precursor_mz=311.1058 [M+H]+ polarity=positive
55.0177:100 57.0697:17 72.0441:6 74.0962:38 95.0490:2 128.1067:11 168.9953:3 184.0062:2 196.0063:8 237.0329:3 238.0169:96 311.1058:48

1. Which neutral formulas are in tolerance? C14H18N2O4S (-0.7 ppm), C15H19FN2S2 (+3.7 ppm), C11H19FN2O5S (-4.3 ppm), C7H15F5N6S (-4.5 ppm); 27 CHNOPSFCl formulas within 5 ppm
2. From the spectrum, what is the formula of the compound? C14H18N2O4S
3. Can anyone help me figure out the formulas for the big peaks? 238.0169 C10H8NO4S+, 196.0063 C8H6NO3S+, 128.1067 C7H14NO+, 74.0962 C4H12N+, 72.0441 C3H6NO+, 57.0697 C4H9+, 55.0177 C3H3O+
4. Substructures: amide, lactam, sulfonamide, benzene ring
5. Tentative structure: CC(C)CNC(=O)CCN1C(=O)c2ccccc2S1(=O)=O
6. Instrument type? Orbitrap ID-X, MSn scans merged into one pseudo-MS2
7. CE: merged NCE 20/30/40/60
